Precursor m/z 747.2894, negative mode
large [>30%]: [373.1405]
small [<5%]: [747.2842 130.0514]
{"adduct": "[2M-H]-", "neutral_mass": "374.1478", "formula": "C19H22N2O6", "fragments": "373.1405 C19H21N2O6-", "smiles": "Cc1noc(C)c1COc1ccc(CC(=O)N2CCOC(C(=O)O)C2)cc1", "instrument": "Bruker timsTOF Pro 2", "collision_energy": "20 eV", "ccs": "262.2"}
